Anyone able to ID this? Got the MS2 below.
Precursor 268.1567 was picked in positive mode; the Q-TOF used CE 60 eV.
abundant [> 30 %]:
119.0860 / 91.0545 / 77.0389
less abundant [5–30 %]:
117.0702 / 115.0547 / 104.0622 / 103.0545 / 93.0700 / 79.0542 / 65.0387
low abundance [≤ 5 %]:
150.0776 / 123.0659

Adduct [M+H]+ -> M = 268.1567 - 1.0073 = 267.1494 Da
Of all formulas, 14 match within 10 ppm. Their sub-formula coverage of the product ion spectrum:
C12H18FN5O -0.4 ppm, 99%
C14H22ClN3 -3.0 ppm, 94%
C15H17N5 +3.8 ppm, 99%
C12H21N5S -8.8 ppm, 99%
C14H21NO4 +8.9 ppm, 95%
Parsimony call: C15H17N5 (+3.8 ppm, RDBE 10) beats C12H21N5S, which covers the fragments equally but needs more heteroatom kinds.
Proposed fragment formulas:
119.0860 C9H11+, loss of C6H7N5
104.0622 C8H8+, loss of C7H10N5
103.0545 C8H7+, loss of C7H11N5
91.0545 C7H7+, loss of C8H11N5; benzyl/tropylium
77.0389 C6H5+, loss of C9H13N5; phenyl
Best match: c1(N(C)Cc2cc(C)ccc2C)ncnc2[nH]ncc12 [C15H17N5]
